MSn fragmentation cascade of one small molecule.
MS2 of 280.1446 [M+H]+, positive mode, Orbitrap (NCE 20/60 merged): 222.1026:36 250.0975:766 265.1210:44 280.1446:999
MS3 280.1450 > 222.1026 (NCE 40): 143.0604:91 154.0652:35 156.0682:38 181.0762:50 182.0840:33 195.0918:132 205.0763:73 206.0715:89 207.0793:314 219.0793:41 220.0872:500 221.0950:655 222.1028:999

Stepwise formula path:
C17H18N3O+ -(C3H6O)-> C14H12N3+
Which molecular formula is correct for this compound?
C17H17N3O
What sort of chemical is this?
Organonitrogen compounds / Amines
Give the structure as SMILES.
COc1ccc(N(C)c2nc(C)nc3ccccc23)cc1
Structure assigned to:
Verubulin
